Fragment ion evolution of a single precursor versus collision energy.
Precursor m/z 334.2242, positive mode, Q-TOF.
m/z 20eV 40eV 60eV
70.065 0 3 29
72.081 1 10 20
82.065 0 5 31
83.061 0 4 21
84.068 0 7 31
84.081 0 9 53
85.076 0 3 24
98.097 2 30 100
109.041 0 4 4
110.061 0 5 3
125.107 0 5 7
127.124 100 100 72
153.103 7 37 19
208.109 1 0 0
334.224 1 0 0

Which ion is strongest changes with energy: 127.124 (C7H15N2+) at the low end, 98.097 (C6H12N+) at the high end.
Which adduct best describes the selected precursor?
[M+H]+
Annotated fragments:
153.103 C8H13N2O+, 127.124 C7H15N2+, 98.097 C6H12N+, 85.076 C4H9N2+, 84.081 C5H10N+, 84.068 C4H8N2+, 83.061 C4H7N2+, 82.065 C5H8N+
Molecular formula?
C17H27N5O2
Structure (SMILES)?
CC(C)C(NC(=O)N1CCN(C2CC2)CC1)c1nc(C2CC2)no1
